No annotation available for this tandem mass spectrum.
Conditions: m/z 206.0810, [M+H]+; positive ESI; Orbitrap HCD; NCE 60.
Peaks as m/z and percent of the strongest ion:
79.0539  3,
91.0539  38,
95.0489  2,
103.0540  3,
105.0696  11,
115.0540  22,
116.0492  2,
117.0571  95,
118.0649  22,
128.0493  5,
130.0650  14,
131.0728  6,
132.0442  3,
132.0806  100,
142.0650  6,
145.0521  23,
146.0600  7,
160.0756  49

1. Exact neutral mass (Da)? 205.0739
2. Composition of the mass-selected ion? C11H12NO3+
3. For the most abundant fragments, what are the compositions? 160.0756 C10H10NO+; 145.0521 C9H7NO+; 132.0806 C9H10N+; 130.0650 C9H8N+; 118.0649 C8H8N+; 117.0571 C8H7N+; 115.0540 C9H7+; 91.0539 C7H7+
4. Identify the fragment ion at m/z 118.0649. C8H8N+
5. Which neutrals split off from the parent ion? CH2O2 (formic acid (or H2O + CO)) to 160.0756
6. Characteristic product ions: 91.0539 = benzyl/tropylium
7. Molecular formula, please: C11H11NO3
8. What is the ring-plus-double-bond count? 7
9. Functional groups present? carboxylic acid; lactam; benzene ring
10. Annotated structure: CN1C(=O)CC(C(=O)O)c2ccccc21
